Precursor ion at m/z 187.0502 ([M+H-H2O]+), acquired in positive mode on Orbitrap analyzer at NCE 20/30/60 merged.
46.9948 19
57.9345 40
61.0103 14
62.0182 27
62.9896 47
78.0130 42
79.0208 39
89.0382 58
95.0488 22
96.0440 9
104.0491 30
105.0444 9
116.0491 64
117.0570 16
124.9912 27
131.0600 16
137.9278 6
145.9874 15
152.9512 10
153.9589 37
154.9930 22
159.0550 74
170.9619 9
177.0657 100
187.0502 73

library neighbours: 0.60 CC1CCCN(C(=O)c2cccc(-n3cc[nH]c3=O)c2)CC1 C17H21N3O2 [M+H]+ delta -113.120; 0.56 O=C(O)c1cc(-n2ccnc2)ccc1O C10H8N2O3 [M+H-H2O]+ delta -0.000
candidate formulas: C10H8N2O3 (0.0 ppm), C8H10F2N2S (+1.0 ppm), C6H12F3O2P (+3.9 ppm); 6 CHNOPSFCl formulas within 5 ppm
formula: C10H8N2O3
fragments: 159.0550 C9H7N2O+; 95.0488 C6H7O+; 89.0382 C7H5+
smiles: O=C(O)c1cccc(-n2cc[nH]c2=O)c1
